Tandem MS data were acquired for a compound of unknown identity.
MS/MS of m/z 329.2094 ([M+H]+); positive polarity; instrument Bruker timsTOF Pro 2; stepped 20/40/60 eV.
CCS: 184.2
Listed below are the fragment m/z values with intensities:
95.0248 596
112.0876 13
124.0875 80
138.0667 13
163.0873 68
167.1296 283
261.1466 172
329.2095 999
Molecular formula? C17H24N6O
SMILES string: CC(C)c1nnc2n1CCN(C(=O)c1ccnn1C1CCCC1)C2
